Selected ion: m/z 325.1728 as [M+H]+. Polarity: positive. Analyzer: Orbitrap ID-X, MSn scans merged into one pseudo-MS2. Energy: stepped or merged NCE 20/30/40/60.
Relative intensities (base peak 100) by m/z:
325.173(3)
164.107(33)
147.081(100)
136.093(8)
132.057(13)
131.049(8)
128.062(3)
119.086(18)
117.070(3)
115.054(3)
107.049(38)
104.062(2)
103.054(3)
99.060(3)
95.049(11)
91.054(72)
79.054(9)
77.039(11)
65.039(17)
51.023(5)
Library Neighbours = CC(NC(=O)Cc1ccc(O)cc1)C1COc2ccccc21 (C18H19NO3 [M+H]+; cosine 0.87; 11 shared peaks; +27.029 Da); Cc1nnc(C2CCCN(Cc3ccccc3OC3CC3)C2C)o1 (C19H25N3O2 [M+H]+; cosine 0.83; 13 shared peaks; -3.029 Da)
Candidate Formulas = C12H20N8O3 (-1.0 ppm), C17H22F2N2O2 (+1.8 ppm), C7H20F4N8O2 (+3.1 ppm), C9H21FN8O4 (-4.5 ppm); 15 CHNOPSFCl formulas within 5 ppm
Formula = C17H22F2N2O2
Rdbe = 7
Smiles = O=C(NCC1CCOc2ccccc21)NC1CCC(F)(F)CC1
